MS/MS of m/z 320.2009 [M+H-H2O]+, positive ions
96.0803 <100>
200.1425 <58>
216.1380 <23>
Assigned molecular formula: C22H27NO2. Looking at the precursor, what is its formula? C22H26NO+. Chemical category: Organic oxygen compounds > Organooxygen compounds > Carbonyl compounds. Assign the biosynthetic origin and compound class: Alkaloids > Lysine alkaloids. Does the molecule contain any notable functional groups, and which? ketone; alcohol; tertiary amine; benzene ring; piperidine. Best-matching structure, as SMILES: CN1C(CC(=O)c2ccccc2)CCCC1CC(O)c1ccccc1. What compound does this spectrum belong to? lobeline. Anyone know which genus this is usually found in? Lobelia. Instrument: Orbitrap ID-X. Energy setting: NCE 30.
